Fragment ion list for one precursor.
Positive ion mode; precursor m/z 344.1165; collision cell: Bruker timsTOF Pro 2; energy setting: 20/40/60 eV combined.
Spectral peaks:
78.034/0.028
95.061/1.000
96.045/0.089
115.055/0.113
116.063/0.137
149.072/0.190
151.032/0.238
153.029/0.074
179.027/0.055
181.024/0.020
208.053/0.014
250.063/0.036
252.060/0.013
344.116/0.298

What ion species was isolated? [M+H]+. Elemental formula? C18H18ClN3O2. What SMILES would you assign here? O=C(CCNC(=O)C1(c2ccc(Cl)cc2)CC1)Nc1ccncc1.
